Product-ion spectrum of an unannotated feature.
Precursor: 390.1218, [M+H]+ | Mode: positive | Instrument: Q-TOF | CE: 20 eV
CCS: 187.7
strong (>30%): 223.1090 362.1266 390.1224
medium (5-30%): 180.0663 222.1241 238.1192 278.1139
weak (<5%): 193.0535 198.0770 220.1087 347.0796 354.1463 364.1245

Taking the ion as [M+H]+, the neutral mass is 390.1218 - 1.0073 = 389.1145 Da.
Formula: C19H20ClN3O4, +0.7 ppm, RDBE 11 (one of 138 candidates at 10 ppm).
Identify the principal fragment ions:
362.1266 C18H21ClN3O3+, loss of carbon monoxide (CO)
278.1139 C13H16N3O4+, loss of C6H5Cl
238.1192 C11H16N3O3+, loss of C8H5ClO
222.1241 C11H16N3O2+, loss of C8H5ClO2
220.1087 C11H14N3O2+, loss of C8H7ClO2
180.0663 C9H10NO3+, loss of C10H11ClN2O
Structural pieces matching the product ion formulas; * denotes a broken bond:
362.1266 *NCCN(C(=O)c1coc(C2CCOCC2)n1)C(*)c1ccccc1Cl
278.1139 *C1C(=O)NCCN1C(=O)c1coc(C2CCOCC2)n1
238.1192 *NCCN(*)C(=O)c1coc(C2CCOCC2)n1
180.0663 *C(=O)c1coc(C2CCOCC2)n1
The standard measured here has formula C19H20ClN3O4 and structure C1CNC(=O)C(c2ccccc2Cl)N1C(=O)c1coc(C2CCOCC2)n1.
